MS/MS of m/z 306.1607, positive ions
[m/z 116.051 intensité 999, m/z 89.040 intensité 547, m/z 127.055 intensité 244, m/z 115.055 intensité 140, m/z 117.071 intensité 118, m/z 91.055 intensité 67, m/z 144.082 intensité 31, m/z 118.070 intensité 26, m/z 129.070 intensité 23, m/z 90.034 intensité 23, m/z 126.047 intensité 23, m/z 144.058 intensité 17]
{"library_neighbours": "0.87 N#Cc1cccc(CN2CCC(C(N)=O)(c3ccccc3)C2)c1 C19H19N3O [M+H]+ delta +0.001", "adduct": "[M+H]+", "neutral_mass": "305.1528", "formula": "C19H19N3O", "precursor_ion": "C19H20N3O+", "diagnostic_ions": "91.055 = benzyl/tropylium", "rdbe": "12", "smiles": "N#Cc1cccc(CN2CC(C(N)=O)C(c3ccccc3)C2)c1", "instrument": "Bruker timsTOF Pro 2", "collision_energy": "60 eV", "ccs": "179.0"}
